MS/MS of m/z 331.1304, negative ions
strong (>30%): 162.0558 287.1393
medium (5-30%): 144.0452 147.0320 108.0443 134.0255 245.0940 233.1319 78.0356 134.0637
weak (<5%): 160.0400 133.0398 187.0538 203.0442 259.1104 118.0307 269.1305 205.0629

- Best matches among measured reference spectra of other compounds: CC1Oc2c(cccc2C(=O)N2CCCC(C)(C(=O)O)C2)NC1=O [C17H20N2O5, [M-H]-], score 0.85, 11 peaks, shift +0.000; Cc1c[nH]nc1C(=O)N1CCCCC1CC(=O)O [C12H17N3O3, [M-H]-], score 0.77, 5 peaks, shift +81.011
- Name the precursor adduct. [M-H]-
- Formula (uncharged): C17H20N2O5
- Parent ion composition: C17H19N2O5-
- Note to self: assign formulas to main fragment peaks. 287.1393 C16H19N2O3-; 162.0558 C9H8NO2-; 144.0452 C9H6NO-
- SMILES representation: CC1Oc2c(cccc2C(=O)N2CC(C(=O)O)CCC2C)NC1=O
- What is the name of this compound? 6-methyl-1-(2-methyl-3-oxo-3,4-dihydro-2H-1,4-benzoxazine-8-carbonyl)piperidine-3-carboxylic acid
- MS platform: Bruker timsTOF Pro 2
- Energy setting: 40 eV
- Collision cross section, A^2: 184.4
